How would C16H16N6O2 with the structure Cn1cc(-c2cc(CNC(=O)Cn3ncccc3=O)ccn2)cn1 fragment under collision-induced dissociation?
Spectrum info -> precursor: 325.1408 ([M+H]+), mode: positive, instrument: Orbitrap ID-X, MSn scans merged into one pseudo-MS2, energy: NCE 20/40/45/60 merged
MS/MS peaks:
peak_mz <- c(52.0181, 54.0338, 79.0289, 81.0446, 97.0396, 109.0395, 110.0600, 119.0603, 122.0710, 137.0340, 146.0713, 148.0868, 160.0869, 161.0320, 186.1027, 187.0979, 188.1057, 189.1135, 204.0743, 325.1400)
h <- c(7, 9, 6, 21, 30, 41, 7, 17, 5, 16, 6, 34, 31, 6, 9, 20, 39, 56, 28, 100)
annotation <- c("C3H2N+", "C3H4N+", "C4H3N2+", "C4H5N2+", "C4H5N2O+", "C5H5N2O+", NA, "C7H7N2+", "C6H8N3+", "C6H5N2O2+", "C8H8N3+", NA, "C9H10N3+", NA, NA, "C10H11N4+", "C10H12N4+", "C10H13N4+", NA, "C16H17N6O2+")
